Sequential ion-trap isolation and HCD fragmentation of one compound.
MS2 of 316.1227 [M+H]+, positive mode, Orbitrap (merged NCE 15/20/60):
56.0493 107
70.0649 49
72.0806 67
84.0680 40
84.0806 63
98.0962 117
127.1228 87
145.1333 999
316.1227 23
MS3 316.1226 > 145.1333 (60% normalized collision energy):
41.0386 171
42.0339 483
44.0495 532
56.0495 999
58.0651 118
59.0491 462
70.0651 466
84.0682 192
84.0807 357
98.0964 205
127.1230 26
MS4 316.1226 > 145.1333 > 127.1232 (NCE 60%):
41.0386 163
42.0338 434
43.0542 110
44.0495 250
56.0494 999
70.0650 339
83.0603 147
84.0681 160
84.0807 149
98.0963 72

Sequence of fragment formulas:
C14H20ClFN3O2+ -(C7H3ClFNO)-> C7H17N2O+ -(H2O)-> C7H15N2+
Formula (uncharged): C14H19ClFN3O2. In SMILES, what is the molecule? N1(C(=O)Nc2cc(F)cc(Cl)c2)CCN(CC(C)O)CC1.
